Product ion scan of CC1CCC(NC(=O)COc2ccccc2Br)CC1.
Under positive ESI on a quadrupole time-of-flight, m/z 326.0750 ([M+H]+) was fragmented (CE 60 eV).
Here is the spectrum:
184.958 15 C7H6BrO+
156.965 11 C6H6Br+
154.950 86 C6H4Br+
106.041 8 C7H6O+
105.034 6 C7H5O+
94.041 3 C6H6O+
81.070 5 C6H9+
78.046 100 C6H6+
77.039 27 C6H5+
76.031 14 C6H4+
75.023 9 C6H3+
